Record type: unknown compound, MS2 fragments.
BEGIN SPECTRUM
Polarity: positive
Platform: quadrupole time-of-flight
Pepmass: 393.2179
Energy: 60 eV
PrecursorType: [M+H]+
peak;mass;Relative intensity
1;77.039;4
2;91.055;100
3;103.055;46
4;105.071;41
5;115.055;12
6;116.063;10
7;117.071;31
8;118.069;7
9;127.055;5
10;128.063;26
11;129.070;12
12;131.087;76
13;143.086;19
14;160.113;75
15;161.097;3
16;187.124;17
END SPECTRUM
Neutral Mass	392.2100
Fragments	160.113 C11H14N+, 131.087 C10H11+, 105.071 C8H9+, 103.055 C8H7+, 91.055 C7H7+
Formula	C24H28N2O3
Smiles	Cc1ccc(N2CCCC(NC(=O)C3(c4ccccc4)CCOCC3)C2=O)cc1
